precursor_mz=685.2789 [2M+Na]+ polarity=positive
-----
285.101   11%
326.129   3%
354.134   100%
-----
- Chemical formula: C16H18FN5O2
- Best-matching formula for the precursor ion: C32H36F2N10NaO4+
- What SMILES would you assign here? CC(=O)NCc1cn(C2CCCN(c3cccc(F)c3)C2=O)nn1
- MS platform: Bruker timsTOF Pro 2
- Energy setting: 40 eV
- Collision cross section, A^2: 237.4
